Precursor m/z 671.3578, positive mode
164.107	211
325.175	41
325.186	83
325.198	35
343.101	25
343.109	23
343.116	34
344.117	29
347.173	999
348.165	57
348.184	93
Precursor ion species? [2M+Na]+. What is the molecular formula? C20H24N2O2. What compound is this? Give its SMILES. CCOc1ccccc1NC(C)C(=O)N1CCc2ccccc2C1. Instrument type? Bruker timsTOF Pro 2. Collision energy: stepped 20/40/60 eV. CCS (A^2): 255.6.
